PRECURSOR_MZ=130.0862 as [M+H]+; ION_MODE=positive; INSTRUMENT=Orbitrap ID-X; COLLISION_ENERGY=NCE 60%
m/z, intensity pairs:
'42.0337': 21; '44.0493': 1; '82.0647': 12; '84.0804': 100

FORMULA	C6H11NO2
NAME	N-Methyl-L-proline
SMILES	CN1CCCC1C(=O)O
MAIN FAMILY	Rutaceae
